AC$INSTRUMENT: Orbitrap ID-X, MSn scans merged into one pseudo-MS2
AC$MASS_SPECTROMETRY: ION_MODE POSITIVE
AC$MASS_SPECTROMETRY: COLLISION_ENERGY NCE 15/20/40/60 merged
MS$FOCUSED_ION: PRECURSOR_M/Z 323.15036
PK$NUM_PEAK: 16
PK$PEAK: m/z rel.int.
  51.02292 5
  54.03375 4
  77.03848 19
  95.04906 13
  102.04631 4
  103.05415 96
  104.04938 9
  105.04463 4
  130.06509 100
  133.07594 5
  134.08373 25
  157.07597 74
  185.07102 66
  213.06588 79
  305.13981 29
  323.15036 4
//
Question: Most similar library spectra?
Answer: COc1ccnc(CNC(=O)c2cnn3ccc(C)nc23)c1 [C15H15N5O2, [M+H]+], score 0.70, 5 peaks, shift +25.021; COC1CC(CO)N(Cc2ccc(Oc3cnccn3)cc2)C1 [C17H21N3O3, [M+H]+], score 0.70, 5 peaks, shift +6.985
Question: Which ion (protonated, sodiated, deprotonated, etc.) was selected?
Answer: [M+H]+
Question: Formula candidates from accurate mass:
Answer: C18H18N4O2 (+0.3 ppm), C12H23ClF4N2O (-1.3 ppm), C15H27FO2S2 (-1.8 ppm), C18H26OS2 (+1.8 ppm), C16H23N2O3P (-4.8 ppm); 20 CHNOPSFCl formulas within 5 ppm
Question: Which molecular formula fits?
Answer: C18H18N4O2
Question: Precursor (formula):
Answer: C18H19N4O2+
Question: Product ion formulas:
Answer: 305.13981 C18H17N4O+; 213.06588 C12H9N2O2+; 185.07102 C11H9N2O+; 157.07597 C10H9N2+; 134.08373 C8H10N2+; 133.07594 C8H9N2+; 77.03848 C6H5+; 51.02292 C4H3+
Question: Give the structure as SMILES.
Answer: O=C(Cn1cc(-c2ccccc2)ncc1=O)NCCn1cccc1
